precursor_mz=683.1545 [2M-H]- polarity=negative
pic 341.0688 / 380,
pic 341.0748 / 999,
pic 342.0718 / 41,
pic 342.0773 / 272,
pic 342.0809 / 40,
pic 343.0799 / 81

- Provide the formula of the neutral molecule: C15H19ClN2O3S
- Instrument: Bruker timsTOF Pro 2
- Collision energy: 20 eV
- Collision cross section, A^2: 248.6
